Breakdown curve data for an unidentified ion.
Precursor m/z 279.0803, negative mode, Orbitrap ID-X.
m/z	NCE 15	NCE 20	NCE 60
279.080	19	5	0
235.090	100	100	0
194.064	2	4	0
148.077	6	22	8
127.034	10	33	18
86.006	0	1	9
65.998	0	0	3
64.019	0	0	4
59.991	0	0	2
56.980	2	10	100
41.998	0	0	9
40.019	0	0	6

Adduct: [M-H]-
Fragments: 235.090 C12H15N2OS-, 127.034 C5H7N2S-
Formula: C13H16N2O3S
Smiles: O=C(O)c1csc(CCNC(=O)C2CC=CCC2)n1
